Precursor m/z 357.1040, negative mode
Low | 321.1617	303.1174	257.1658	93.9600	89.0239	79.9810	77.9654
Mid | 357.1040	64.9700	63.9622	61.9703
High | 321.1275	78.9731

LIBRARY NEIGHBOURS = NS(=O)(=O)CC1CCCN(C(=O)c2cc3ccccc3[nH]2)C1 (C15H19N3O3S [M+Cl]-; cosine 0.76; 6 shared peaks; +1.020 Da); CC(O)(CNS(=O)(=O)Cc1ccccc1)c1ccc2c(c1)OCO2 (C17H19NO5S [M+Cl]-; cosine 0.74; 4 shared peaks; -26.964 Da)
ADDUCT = [M+Cl]-
CANDIDATE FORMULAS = C11H23ClN6OS (+1.1 ppm), C16H22N2O3S (-1.6 ppm), C8H21ClF2N6O3 (+4.4 ppm); 22 CHNOPSFCl formulas within 5 ppm
FORMULA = C16H22N2O3S
FRAGMENTS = 321.1275 C16H21N2O3S-, 78.9731 HNO2S-, 64.9700 HO2S-, 63.9622 O2S-, 61.9703 NOS-
RDBE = 7
SMILES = NS(=O)(=O)Cc1cccc(C(=O)NC2CC23CCCCC3)c1
INSTRUMENT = Orbitrap ID-X, MSn scans merged into one pseudo-MS2
COLLISION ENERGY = NCE 20/30/40/60 merged
